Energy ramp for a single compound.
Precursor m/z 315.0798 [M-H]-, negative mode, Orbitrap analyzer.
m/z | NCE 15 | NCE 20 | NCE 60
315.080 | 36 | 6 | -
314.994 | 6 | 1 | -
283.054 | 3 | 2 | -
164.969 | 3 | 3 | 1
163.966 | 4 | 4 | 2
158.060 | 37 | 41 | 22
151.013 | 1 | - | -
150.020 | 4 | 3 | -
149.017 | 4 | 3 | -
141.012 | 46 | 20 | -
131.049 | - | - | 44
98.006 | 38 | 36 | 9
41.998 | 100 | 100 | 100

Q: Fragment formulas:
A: 158.060 C10H8NO-; 141.012 C5H5N2OS-; 98.006 C4H4NS-; 41.998 CNO-
Q: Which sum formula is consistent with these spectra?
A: C16H16N2O3S
Q: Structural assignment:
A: COC(CNC(=O)Nc1cccs1)c1cc2ccccc2o1
